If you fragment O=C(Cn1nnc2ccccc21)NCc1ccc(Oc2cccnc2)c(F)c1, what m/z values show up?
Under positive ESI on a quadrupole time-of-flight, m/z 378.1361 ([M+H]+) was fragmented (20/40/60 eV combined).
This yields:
78.035	15
79.042	5
174.072	8	C11H9FN+
202.067	100	C12H9FNO+
217.078	8	C12H10FN2O+
245.073	3	C13H10FN2O2+
350.131	5
378.137	31	C20H17FN5O2+
CCS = 179.3
